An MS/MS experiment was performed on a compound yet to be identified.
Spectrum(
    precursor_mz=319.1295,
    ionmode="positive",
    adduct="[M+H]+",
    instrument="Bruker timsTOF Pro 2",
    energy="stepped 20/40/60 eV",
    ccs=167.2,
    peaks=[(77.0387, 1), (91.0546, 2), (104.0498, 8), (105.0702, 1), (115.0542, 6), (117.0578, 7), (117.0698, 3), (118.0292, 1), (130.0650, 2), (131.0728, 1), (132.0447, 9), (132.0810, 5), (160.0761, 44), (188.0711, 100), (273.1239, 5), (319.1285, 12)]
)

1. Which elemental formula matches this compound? C16H18N2O5
2. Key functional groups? carboxylic acid, amide, lactam, benzene ring, morpholine
3. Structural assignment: O=C(O)C1CN(C(=O)c2cccc(N3CCCC3=O)c2)CCO1
